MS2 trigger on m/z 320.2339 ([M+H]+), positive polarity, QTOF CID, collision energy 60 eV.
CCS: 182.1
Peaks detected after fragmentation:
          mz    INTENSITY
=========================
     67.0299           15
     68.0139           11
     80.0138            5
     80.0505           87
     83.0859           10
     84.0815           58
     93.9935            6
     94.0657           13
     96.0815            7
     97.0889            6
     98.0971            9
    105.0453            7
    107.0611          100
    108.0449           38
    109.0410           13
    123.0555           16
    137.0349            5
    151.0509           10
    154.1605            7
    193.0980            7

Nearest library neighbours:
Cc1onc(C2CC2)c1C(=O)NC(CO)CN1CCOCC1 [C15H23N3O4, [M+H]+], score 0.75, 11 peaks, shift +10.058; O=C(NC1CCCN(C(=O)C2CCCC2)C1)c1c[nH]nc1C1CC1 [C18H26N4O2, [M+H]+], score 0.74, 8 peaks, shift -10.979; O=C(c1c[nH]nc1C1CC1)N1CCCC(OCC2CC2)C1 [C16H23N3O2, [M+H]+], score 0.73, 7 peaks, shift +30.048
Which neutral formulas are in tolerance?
C18H29N3O2 (+2.0 ppm), C13H30ClN7 (+4.7 ppm), C15H33N3O2S (-8.5 ppm), C16H28F3N3 (+9.7 ppm); 10 CHNOPSFCl formulas within 10 ppm
From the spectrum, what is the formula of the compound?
C18H29N3O2
Formula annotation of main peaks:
123.0555 C6H7N2O+; 108.0449 C6H6NO+; 107.0611 C6H7N2+; 84.0815 C5H10N+; 80.0505 C5H6N+
Groups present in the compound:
amide; tertiary amine; pyrrolidine
Structural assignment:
Cc1onc(C2CC2)c1C(=O)NC(CC(C)C)CN1CCCC1
